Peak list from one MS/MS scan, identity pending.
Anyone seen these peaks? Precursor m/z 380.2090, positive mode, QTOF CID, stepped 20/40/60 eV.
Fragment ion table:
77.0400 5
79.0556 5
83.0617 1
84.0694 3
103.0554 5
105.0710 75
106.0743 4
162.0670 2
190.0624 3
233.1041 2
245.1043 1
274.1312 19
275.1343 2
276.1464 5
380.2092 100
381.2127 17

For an [M+H]+ ion, the uncharged species has mass 380.2090 - 1.0073 = 379.2017 Da.
Accurate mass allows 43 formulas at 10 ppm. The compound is C21H25N5O2 (+2.4 ppm, 12 rings plus double bonds).
Breaking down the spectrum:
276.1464 C13H18N5O2+, loss of C8H8
274.1312 C13H16N5O2+, loss of C8H10
105.0710 C8H9+, loss of C13H17N5O2
103.0554 C8H7+, loss of C13H19N5O2
79.0556 C6H7+, loss of C15H19N5O2
77.0400 C6H5+, loss of C15H21N5O2; phenyl
Observed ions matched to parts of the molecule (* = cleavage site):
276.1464 *N1CCN(C(=O)c2cc(C)nc3c2c(=O)[nH]n3C)CC1
274.1312 *N1CCN(C(=O)c2cc(C)nc3c2c(=O)[nH]n3C)CC1
105.0710 *Cc1ccccc1C
103.0554 *Cc1ccccc1C
Candidate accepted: Cc1cc(C(=O)N2CCN(Cc3ccccc3C)CC2)c2c(=O)[nH]n(C)c2n1, C21H25N5O2.
